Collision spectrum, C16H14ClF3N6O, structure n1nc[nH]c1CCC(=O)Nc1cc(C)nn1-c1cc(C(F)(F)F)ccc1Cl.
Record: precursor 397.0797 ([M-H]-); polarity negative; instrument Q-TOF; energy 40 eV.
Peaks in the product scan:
94.0419|26
122.0356|52 "C5H4N3O-"
211.0493|686 "C10H6F3N2-"
218.0531|33 "C11H6F2N3-"
223.0377|459
236.0439|24 "C11H5F3N3-"
238.0603|1000 "C11H7F3N3-"
246.0673|22
294.0785|26
321.0901|59 "C16H10FN6O-"
Collision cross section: 186.6
